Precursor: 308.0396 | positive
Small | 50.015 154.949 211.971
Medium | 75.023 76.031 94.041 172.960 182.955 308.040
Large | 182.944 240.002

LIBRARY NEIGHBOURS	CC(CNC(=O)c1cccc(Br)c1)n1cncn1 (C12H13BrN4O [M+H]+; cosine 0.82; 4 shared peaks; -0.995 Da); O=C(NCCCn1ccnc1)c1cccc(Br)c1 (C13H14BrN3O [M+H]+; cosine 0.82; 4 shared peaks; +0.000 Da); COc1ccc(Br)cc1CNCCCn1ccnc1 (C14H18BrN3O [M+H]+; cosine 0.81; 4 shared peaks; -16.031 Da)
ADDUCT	[M+H]+
FORMULA	C13H14BrN3O
PRECURSOR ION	C13H15BrN3O+
FRAGMENTS	240.002 C10H11BrNO+; 182.944 C7H4BrO+; 154.949 C6H4Br+; 76.031 C6H4+; 75.023 C6H3+
SMILES	O=C(NCCCn1ccnc1)c1ccccc1Br
INSTRUMENT	Orbitrap ID-X, MSn scans merged into one pseudo-MS2
COLLISION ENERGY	stepped or merged NCE 15/20/30/40/60
